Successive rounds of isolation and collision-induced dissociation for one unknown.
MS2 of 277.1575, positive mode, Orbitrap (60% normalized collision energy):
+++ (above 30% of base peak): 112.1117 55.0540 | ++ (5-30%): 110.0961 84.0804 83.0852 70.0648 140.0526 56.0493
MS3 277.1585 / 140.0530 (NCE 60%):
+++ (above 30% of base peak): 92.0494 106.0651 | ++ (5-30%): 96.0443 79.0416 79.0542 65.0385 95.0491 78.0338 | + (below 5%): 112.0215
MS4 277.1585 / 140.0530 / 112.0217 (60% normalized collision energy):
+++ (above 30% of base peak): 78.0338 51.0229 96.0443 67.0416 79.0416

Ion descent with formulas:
C12H25N2O3S+, minus C5H15NO3 gives C7H10NS+, minus C2H4 gives C5H6NS+
adduct: [M+H]+
formula: C12H24N2O3S
smiles: N1(S(=O)(=O)C(C)C)CCC(NC(C)=O)C(CC)C1
